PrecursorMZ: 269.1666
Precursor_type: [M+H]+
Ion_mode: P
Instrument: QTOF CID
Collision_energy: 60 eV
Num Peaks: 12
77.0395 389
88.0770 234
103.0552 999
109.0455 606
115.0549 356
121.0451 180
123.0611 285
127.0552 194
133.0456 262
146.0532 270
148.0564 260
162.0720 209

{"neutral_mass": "268.1587", "precursor_ion": "C14H22FN2O2+", "formula": "C14H21FN2O2", "rdbe": "5", "groups": "alcohol, tertiary amine, benzene ring, piperazine, aryl fluoride", "smiles": "C1CN(CCO)C(c2cccc(F)c2)CN1CCO", "name": "2-[2-(3-fluorophenyl)-4-(2-hydroxyethyl)piperazin-1-yl]ethan-1-ol"}
